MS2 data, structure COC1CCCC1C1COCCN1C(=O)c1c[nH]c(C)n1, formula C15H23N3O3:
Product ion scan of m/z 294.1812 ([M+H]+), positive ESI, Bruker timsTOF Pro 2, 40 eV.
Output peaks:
81.0450:4
86.0602:8
108.0562:16
109.0402:100
152.0824:16
154.1233:7
194.0926:5
